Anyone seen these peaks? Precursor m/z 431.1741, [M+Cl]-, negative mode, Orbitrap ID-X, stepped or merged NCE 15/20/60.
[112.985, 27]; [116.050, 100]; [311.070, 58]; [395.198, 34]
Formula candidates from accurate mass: C23H28N2O4 (-0.5 ppm), C18H28F4N2O3 (+2.8 ppm), C14H27F3N8S (+3.9 ppm), C13H29ClF4N6O (+4.9 ppm); 37 CHNOPSFCl formulas within 5 ppm. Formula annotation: C23H28N2O4. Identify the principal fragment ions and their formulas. 395.198 C23H27N2O4-. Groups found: amide; methoxy; benzene ring; piperidine. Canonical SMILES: COc1ccccc1OC(C)C(=O)Nc1cccc(C(=O)N2CCC(C)CC2)c1.
